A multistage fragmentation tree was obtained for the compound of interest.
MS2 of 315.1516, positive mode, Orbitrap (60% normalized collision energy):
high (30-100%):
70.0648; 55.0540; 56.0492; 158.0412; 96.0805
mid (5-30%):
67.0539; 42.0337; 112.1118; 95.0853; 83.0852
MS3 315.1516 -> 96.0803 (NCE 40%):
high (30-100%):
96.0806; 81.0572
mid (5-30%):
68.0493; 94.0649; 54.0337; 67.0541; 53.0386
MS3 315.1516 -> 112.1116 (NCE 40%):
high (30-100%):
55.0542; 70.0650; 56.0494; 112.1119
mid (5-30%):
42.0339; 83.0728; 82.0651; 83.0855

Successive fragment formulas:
C15H21F2N2O3+ -(C9H11F2NO3)-> C6H10N+
C15H21F2N2O3+ -(C8H7F2NO3)-> C7H14N+
Question: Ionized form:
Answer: [M+H]+
Question: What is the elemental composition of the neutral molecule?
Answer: C15H20F2N2O3
Question: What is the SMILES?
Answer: CCC1(O)CCN(C(=O)Nc2cc(F)c(F)cc2OC)CC1
